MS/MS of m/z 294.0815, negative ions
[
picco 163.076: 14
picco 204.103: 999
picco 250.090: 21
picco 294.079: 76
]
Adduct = [M-H]-
Formula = C14H17NO4S
Fragments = 204.103 C12H14NO2-
Groups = carboxylic acid, amide, thioether, benzene ring
Smiles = CCOc1ccc(C(=O)NC2(C(=O)O)CCSC2)cc1
Name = 3-(4-ethoxybenzamido)thiolane-3-carboxylic acid
Instrument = Bruker timsTOF Pro 2
Collision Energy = 20 eV
Ccs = 176.2
